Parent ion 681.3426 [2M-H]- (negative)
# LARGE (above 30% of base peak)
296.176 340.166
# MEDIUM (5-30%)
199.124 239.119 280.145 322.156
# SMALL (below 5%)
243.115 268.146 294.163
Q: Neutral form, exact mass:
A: 341.1739
Q: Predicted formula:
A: C19H23N3O3
Q: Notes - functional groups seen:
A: carboxylic acid; amide; benzene ring; pyrazole
Q: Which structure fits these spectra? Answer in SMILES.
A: Cc1nn(-c2ccc(C(=O)NC3CC3C)cc2)c(C)c1CCC(=O)O
Q: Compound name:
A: 3-(3,5-dimethyl-1-{4-[(2-methylcyclopropyl)carbamoyl]phenyl}-1H-pyrazol-4-yl)propanoic acid
Q: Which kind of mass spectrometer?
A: Bruker timsTOF Pro 2
Q: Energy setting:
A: 60 eV
Q: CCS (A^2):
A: 251.6
